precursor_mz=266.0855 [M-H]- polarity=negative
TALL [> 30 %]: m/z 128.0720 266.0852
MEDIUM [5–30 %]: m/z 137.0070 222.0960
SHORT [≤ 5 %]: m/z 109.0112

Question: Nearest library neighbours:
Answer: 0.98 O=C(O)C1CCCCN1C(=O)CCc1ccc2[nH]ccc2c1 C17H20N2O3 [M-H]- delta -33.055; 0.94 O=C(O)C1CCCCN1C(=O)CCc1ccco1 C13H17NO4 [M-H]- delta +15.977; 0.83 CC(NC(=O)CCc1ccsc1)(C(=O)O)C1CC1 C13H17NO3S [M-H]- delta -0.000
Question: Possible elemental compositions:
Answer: C13H17NO3S (-0.5 ppm), C11H11F2N5O (-1.5 ppm), C10H15F2NO5 (+3.5 ppm); 19 CHNOPSFCl formulas within 10 ppm
Question: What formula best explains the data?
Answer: C13H17NO3S
Question: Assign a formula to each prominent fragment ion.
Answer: 222.0960 C12H16NOS-, 137.0070 C7H5OS-, 128.0720 C6H10NO2-
Question: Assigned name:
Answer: (2R)-1-[3-(thiophen-3-yl)propanoyl]piperidine-2-carboxylic acid
Question: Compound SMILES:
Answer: c1sccc1CCC(=O)N1CCCCC1C(=O)O
Question: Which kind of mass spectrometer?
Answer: Bruker timsTOF Pro 2
Question: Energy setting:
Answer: 20 eV
Question: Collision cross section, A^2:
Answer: 164.2
